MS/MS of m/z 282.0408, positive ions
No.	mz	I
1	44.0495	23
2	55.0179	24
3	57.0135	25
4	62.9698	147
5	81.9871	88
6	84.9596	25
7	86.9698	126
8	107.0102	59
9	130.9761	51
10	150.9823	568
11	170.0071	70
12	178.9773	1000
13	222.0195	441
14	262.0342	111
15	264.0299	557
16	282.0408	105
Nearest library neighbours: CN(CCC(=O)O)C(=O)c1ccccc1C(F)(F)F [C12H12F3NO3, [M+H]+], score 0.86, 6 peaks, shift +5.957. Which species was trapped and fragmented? [M+H]+. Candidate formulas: C10H10F3NO3S (+0.6 ppm), C8H12F5NS2 (+1.4 ppm), C8H7N7O3S (+1.5 ppm), C10H8ClF4N3 (-2.7 ppm), C13H9F2NO2S (+4.7 ppm); 24 CHNOPSFCl formulas within 5 ppm. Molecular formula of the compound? C10H10F3NO3S. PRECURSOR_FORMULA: C10H11F3NO3S+. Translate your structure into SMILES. C(F)(F)(F)c1sccc1C(=O)N(C)CCC(=O)O. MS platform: Orbitrap ID-X, MSn scans merged into one pseudo-MS2. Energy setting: NCE 15/20/40/60 merged.
